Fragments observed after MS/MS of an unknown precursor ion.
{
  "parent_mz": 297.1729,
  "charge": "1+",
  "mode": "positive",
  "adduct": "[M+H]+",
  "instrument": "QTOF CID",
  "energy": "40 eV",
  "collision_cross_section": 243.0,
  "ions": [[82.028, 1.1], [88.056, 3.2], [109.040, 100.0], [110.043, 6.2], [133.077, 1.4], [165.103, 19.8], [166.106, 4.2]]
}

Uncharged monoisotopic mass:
296.1649
What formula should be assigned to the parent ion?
C14H22FN4O2+
Note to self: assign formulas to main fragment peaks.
109.040 C5H5N2O+; 88.056 C4H7FN+
Assign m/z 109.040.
C5H5N2O+
Name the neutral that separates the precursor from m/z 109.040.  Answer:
C9H17FN2O
So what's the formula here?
C14H21FN4O2
Degrees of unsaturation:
6
Which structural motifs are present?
amide; pyrrolidine; pyrazole
SMILES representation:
Cc1c(C(=O)N2CC(F)CC2C(N)=O)cnn1CC(C)C
